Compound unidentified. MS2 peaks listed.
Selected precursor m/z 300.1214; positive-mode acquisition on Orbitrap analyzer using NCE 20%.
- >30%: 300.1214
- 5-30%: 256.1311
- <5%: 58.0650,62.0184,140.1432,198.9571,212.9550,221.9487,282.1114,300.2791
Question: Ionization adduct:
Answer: [M+Na]+
Question: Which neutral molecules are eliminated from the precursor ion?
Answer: CO2 (carbon dioxide) to 256.1311
Question: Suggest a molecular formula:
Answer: C15H19NO4
Question: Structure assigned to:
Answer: Pinthunamide
Question: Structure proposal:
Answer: CC(=CC(=O)CC12C(=O)OC3(C)CCC1CC32)C(N)=O
